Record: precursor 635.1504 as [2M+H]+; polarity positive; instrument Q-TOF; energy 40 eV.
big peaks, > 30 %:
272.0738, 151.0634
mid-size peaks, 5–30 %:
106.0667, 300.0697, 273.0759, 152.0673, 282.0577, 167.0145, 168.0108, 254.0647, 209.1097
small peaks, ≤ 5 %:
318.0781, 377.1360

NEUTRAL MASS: 317.0722
PRECURSOR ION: C32H31N2O8S2+
FRAGMENTS: 300.0697 C16H14NO3S+; 282.0577 C16H12NO2S+; 272.0738 C15H14NO2S+; 167.0145 C8H7O2S+; 106.0667 C7H8N+
FORMULA: C16H15NO4S
RDBE: 10
GROUPS: carboxylic acid; aniline nitrogen; sulfonamide; benzene ring
NAME: 2-[3-(4-ethenylbenzenesulfonamido)phenyl]acetic acid
SMILES: C=Cc1ccc(S(=O)(=O)Nc2cccc(CC(=O)O)c2)cc1
